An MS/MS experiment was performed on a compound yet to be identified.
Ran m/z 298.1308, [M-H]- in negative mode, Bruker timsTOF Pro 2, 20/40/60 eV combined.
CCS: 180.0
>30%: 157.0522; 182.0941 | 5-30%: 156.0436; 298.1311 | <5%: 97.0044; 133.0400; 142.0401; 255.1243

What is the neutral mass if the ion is [M-H]-? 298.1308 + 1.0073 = 299.1381 Da.
Candidates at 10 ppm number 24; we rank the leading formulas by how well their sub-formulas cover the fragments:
C15H17N5O2 -0.5 ppm, 100%
C13H22N3O3P -6.0 ppm, 95%
C14H22ClN3O2 -6.6 ppm, 95%
C14H21NO6 +4.0 ppm, 94%
Best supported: C15H17N5O2, mass error -0.5 ppm, RDBE 10.
Fragment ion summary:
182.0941 C8H12N3O2-, loss of C7H4N2
157.0522 C8H5N4-, loss of C7H11NO2
133.0400 C7H5N2O-, loss of C8H11N3O
Compound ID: (2R,6R)-2,4-dimethyl-6-(3-{1H-pyrrolo[3,2-c]pyridin-4-yl}-1,2,4-oxadiazol-5-yl)morpholine; molecular formula C15H17N5O2; SMILES CC1CN(C)CC(c2nc(-c3nccc4[nH]ccc34)no2)O1
